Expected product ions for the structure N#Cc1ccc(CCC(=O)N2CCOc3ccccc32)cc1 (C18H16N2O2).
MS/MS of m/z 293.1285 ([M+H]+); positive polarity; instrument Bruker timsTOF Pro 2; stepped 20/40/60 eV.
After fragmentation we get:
tall [30-100%]	103.054, 106.065, 130.066, 136.076, 293.129
medium [5-30%]	77.039, 91.055, 92.050, 116.050
short [0-5%]	79.054, 80.049, 89.038, 93.034, 94.042, 104.049, 108.045, 108.081, 158.060
CCS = 170.4
